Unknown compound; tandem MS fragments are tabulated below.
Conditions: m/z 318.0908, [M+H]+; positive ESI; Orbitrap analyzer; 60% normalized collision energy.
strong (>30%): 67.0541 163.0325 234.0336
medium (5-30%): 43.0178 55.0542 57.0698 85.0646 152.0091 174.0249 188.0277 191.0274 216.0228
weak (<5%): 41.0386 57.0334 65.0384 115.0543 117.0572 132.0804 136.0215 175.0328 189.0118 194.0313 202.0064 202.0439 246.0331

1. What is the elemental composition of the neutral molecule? C15H15N3O3S
2. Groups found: pyridine; thiophene; pyrimidine
3. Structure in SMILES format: Cn1c(=O)n(CC2CCCO2)c(=O)c2c3cccnc3sc21
